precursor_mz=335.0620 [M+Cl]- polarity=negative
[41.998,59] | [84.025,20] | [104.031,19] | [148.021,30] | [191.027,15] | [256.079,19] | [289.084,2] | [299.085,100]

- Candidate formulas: C13H20ClF3S (-0.1 ppm), C13H14F2N2O4 (+1.5 ppm), C7H18FN6O2PS (-2.5 ppm), C9H16N8S2 (-4.5 ppm); 24 CHNOPSFCl formulas within 5 ppm
- Molecular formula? C13H14F2N2O4
- Top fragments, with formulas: 299.085 C13H13F2N2O4-, 148.021 C5H4F2NO2-, 41.998 CNO-
- Proposed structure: NC(=O)C(F)(F)C1(O)CN(C(=O)OCc2ccccc2)C1
- MS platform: Orbitrap ID-X
- Which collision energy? NCE 20
